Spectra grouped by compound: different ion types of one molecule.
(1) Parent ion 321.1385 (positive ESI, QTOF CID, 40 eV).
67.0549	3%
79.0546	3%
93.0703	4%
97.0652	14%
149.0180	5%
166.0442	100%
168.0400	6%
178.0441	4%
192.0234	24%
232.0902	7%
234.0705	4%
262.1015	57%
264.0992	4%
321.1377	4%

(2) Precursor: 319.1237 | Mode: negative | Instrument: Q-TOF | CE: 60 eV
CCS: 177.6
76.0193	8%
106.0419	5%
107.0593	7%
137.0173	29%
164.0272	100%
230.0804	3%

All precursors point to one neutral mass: 320.1312 from 321.1385 as [M+H]+, 320.1310 from 319.1237 as [M-H]-.
1. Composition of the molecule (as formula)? C15H20N4O2S
2. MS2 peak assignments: from the [M+H]+ precursor, 262.1015 C13H16N3OS+, 232.0902 C12H14N3S+, 166.0442 C7H8N3S+, 149.0180 C7H5N2S+, 97.0652 C6H9O+
3. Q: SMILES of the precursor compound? O=C(N)CC(Nc1ncnc2c(C)csc12)C1CCOCC1
